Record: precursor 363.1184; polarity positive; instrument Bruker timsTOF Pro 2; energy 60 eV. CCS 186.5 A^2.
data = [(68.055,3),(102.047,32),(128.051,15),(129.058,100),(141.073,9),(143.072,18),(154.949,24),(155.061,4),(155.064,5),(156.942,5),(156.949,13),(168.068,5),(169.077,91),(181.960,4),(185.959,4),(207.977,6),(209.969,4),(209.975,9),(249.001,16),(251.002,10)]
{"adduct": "[M+H]+", "neutral_mass": "362.1106", "precursor_ion": "C17H24BrN4+", "fragments": "169.077 C11H9N2+, 168.068 C11H8N2+, 155.061 C10H7N2+, 154.949 C6H4Br+", "formula": "C17H23BrN4", "rdbe": "8", "groups": "secondary amine, tertiary amine, benzene ring, piperidine, pyrazole, aryl bromide", "smiles": "Cc1nn(-c2ccc(Br)cc2)cc1CN(C)C1CCNCC1", "name": "N-{[1-(4-bromophenyl)-3-methyl-1H-pyrazol-4-yl]methyl}-N-methylpiperidin-4-amine"}
